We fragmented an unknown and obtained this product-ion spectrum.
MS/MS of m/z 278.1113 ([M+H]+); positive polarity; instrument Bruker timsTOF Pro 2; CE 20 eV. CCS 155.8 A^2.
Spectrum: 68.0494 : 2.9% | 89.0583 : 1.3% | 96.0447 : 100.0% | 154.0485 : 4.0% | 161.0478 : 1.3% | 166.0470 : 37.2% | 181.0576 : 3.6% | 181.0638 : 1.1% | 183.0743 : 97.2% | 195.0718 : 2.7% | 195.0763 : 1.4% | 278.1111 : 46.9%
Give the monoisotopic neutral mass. 277.1038. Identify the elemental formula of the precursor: C11H15F3N3O2+. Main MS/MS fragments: 183.0743 C6H10F3N2O+, 166.0470 C6H7F3NO+, 96.0447 C5H6NO+. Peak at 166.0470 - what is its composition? C6H7F3NO+. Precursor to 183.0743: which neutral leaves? C5H5NO. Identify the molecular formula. C11H14F3N3O2. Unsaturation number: 5. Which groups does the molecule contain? amide, tertiary amine, pyrrolidine, trifluoromethyl. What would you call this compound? (3S,4S)-1-[(5-methyl-1,2-oxazol-4-yl)methyl]-4-(trifluoromethyl)pyrrolidine-3-carboxamide. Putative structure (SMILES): Cc1oncc1CN1CC(C(N)=O)C(C(F)(F)F)C1.
